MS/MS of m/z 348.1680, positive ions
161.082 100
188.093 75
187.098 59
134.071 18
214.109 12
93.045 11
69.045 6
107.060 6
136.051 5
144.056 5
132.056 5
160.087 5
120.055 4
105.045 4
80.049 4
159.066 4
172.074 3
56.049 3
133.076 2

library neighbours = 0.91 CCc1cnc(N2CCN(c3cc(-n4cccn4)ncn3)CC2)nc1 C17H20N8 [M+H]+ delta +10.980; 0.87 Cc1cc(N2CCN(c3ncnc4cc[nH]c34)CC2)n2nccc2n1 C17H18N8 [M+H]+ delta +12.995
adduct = [M+H]+
candidate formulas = C17H17N9 (+0.1 ppm), C12H28F2N3O2PS (-0.2 ppm), C16H27ClFN3S (+2.6 ppm), C12H27ClFN3O5 (-4.6 ppm); 23 CHNOPSFCl formulas within 5 ppm
formula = C17H17N9
fragments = 188.093 C9H10N5+; 187.098 C10H11N4+; 161.082 C8H9N4+
rdbe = 14
smiles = c1cnn(-c2cc(N3CCN(c4nccn5nccc45)CC3)ncn2)c1
name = 4-(1H-pyrazol-1-yl)-6-(4-{pyrazolo[1,5-a]pyrazin-4-yl}piperazin-1-yl)pyrimidine
instrument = Orbitrap ID-X
collision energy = NCE 60
